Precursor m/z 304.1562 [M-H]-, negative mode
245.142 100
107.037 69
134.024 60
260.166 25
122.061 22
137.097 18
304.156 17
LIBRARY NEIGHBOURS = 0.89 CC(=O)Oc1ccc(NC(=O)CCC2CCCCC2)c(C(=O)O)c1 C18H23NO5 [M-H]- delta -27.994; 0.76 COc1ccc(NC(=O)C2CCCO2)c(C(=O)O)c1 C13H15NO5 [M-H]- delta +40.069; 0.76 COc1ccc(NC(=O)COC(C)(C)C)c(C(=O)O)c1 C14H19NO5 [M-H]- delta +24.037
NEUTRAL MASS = 305.1627
FORMULA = C17H23NO4
FRAGMENTS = 245.142 C15H19NO2-, 134.024 C7H4NO2-, 107.037 C6H5NO-
SMILES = COc1ccc(NC(=O)C2CCC(C)(C(=O)O)C2(C)C)cc1
INSTRUMENT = Orbitrap ID-X
COLLISION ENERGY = NCE 45
